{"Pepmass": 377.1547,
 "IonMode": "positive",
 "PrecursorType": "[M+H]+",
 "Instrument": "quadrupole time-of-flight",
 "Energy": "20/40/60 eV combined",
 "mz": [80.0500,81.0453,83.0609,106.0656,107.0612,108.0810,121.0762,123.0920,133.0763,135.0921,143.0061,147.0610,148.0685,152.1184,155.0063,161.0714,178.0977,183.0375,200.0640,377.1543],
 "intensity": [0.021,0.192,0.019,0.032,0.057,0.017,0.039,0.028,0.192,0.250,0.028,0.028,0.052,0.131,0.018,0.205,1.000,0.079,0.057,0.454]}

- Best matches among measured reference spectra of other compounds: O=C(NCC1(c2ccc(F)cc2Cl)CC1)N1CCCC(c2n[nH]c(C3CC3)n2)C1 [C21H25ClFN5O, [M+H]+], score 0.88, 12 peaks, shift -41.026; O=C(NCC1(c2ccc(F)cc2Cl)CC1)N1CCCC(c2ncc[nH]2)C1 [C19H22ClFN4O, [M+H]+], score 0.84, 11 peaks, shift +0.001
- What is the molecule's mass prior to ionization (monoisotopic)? 376.1466
- Candidate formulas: C16H23ClF2N4O2 (-0.9 ppm), C19H22ClFN4O (+2.1 ppm), C19H24F4OS (-2.6 ppm), C16H28ClF3O2S (+6.3 ppm), C10H26Cl2N8O3 (-8.2 ppm); 111 CHNOPSFCl formulas within 10 ppm
- Formula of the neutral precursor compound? C19H22ClFN4O
- Note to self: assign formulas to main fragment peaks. 178.0977 C9H12N3O+; 161.0714 C9H9N2O+; 135.0921 C8H11N2+; 133.0763 C8H9N2+; 81.0453 C4H5N2+
- Common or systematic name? N-{[1-(2-chloro-4-fluorophenyl)cyclopropyl]methyl}-3-(1H-pyrazol-5-yl)piperidine-1-carboxamide
- Give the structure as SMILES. O=C(NCC1(c2ccc(F)cc2Cl)CC1)N1CCCC(c2ccn[nH]2)C1
